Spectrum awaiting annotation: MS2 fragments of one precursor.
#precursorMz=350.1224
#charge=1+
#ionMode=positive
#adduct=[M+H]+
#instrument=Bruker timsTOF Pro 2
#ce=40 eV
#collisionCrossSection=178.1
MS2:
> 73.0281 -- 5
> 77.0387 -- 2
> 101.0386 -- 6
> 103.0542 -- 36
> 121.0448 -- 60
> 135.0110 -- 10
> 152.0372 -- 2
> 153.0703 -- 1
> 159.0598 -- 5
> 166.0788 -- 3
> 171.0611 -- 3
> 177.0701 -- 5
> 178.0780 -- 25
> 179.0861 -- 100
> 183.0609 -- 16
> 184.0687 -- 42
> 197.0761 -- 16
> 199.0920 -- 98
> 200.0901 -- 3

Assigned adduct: [M+H]+. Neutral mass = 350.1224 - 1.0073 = 349.1151 Da.
Of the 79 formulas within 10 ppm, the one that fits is C18H20FNO3S (+0.9 ppm, RDBE 9).
The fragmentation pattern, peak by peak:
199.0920 C14H12F+, loss of C4H9NO3S
197.0761 C14H10F+, loss of C4H11NO3S
179.0861 C11H12FO+, loss of C7H9NO2S
178.0780 C14H10+, loss of C4H11FNO3S
177.0701 C14H9+, loss of C4H12FNO3S
135.0110 C4H7O3S+, loss of C14H14FN
121.0448 C8H6F+, loss of C10H15NO3S
103.0542 C8H7+, loss of C10H14FNO3S
101.0386 C8H5+, loss of C10H16FNO3S
Fragment-to-structure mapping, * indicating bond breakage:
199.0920 *C(Cc1ccccc1)c1ccccc1F
197.0761 *C(Cc1ccccc1)c1ccccc1F
178.0780 *c1ccccc1C(*)Cc1ccccc1
177.0701 *c1ccccc1C(*)Cc1ccccc1
Formula C18H20FNO3S - structure CS(=O)(=O)CCC(=O)NC(Cc1ccccc1)c1ccccc1F.
